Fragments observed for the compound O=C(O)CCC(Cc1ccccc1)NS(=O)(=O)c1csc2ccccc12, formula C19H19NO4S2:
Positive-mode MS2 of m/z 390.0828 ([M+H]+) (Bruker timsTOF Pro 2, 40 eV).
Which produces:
149.0064,100; 117.0706,89 <C9H9+>; 133.0112,83 <C8H5S+>; 196.9737,33 <C8H5O2S2+>; 91.0544,15 <C7H7+>; 89.0389,9 <C7H5+>; 131.0858,8 <C10H11+>; 121.0113,8; 135.0076,5; 151.0027,4; 115.0540,4 <C9H7+>; 159.0818,4 <C11H11O+>; 198.9671,3
